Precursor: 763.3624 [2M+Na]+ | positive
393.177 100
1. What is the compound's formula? C19H25F3N2O2
2. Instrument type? Bruker timsTOF Pro 2
3. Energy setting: 20 eV
4. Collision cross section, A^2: 246.8
